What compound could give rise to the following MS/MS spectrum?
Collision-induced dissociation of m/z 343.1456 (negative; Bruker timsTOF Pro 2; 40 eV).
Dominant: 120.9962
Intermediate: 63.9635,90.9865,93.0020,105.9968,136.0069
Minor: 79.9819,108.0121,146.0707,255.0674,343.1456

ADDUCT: [M-H]-
FORMULA: C14H24N4O4S
SMILES: CCN1CCOC(CNS(=O)(=O)C2COC2)C1c1ccnn1C
